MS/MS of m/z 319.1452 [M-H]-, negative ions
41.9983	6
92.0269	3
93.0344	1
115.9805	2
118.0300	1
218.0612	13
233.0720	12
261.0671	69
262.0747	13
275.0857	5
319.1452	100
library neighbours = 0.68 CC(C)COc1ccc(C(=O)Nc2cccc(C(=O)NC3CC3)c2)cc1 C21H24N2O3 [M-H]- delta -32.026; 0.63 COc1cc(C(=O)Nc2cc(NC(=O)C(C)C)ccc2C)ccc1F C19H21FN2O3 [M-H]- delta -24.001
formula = C20H20N2O2
groups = amide, benzene ring, pyridine
smiles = CC(C)COc1ccc(C(=O)Nc2cccc3ncccc23)cc1
name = 4-isobutoxy-N-(5-quinolinyl)benzamide
instrument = Orbitrap ID-X
collision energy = NCE 20/45/60 merged
